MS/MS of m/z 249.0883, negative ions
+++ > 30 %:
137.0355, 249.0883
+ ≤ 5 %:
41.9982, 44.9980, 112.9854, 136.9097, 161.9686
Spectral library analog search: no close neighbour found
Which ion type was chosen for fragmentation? [M-H]-
Formula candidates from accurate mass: C12H14N2O4 (+0.9 ppm), C10H16F2N2OS (+1.7 ppm), C9H15FN2O5 (-3.7 ppm), C7H15ClN6O2 (+4.3 ppm); 6 CHNOPSFCl formulas within 5 ppm
Formula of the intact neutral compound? C12H14N2O4
Neutral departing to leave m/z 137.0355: C6H8O2
What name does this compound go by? 1-{[(2-oxo-1,2-dihydropyridin-4-yl)formamido]methyl}cyclobutane-1-carboxylic acid
Connectivity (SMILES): O=C(NCC1(C(=O)O)CCC1)c1cc[nH]c(=O)c1
Which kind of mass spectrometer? Orbitrap ID-X
Collision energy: NCE 20
